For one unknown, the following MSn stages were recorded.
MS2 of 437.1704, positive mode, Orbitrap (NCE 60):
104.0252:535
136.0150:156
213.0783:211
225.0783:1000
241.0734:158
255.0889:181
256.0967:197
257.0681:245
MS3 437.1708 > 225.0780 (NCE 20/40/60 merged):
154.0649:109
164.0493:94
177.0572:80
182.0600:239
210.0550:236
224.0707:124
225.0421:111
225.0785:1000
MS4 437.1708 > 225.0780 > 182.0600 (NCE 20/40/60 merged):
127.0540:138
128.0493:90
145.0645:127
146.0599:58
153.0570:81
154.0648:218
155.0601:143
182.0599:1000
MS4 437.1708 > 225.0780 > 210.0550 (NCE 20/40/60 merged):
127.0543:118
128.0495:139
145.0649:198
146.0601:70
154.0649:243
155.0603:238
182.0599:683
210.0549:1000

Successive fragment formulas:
C24H25N2O6+ -(C10H14NO4)-> C14H11NO2+ -(C2H3O)-> C12H8NO+
C24H25N2O6+ -(C10H14NO4)-> C14H11NO2+ -(CH3)-> C13H8NO2+
1. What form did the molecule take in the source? [M+H]+
2. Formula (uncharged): C24H24N2O6
3. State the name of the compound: N,N'-bis(2,5-dimethoxyphenyl)terephthalamide
4. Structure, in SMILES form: COc1ccc(OC)c(NC(=O)c2ccc(C(=O)Nc3cc(OC)ccc3OC)cc2)c1
